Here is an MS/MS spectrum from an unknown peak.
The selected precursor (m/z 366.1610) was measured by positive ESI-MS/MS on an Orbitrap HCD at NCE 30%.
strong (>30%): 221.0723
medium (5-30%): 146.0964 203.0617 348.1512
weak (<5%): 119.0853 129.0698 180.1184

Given [M+H]+, one obtains M = 366.1610 - 1.0073 = 365.1537 Da.
My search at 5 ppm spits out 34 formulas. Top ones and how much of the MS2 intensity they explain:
C21H20FN3O2 -0.6 ppm, 100%
C12H22F2N7O2P -0.9 ppm, 100%
C22H24NO2P -2.0 ppm, 99%
C18H21F2N3O3 -3.8 ppm, 100%
C21H20FN3O2 and C18H21F2N3O3 tie on the fragments. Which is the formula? C21H20FN3O2 (-0.6 ppm, RDBE 13).
Reading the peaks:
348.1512 C21H19FN3O+, loss of water (H2O)
203.0617 C11H8FN2O+, loss of C10H13NO
146.0964 C10H12N+, loss of C11H9FN2O2
129.0698 C10H9+, loss of C11H12FN3O2
119.0853 C9H11+, loss of C12H10FN3O2
Fragment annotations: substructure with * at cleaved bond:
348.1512 *CC1c2ccccc2CCN1C(=O)c1ccn(-c2ccc(F)cc2C)n1
203.0617 *C(=O)c1ccn(-c2ccc(F)cc2C)n1
146.0964 *CC1c2ccccc2CCN1*
The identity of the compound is Cc1cc(F)ccc1-n1ccc(C(=O)N2CCc3ccccc3C2CO)n1, formula C21H20FN3O2.
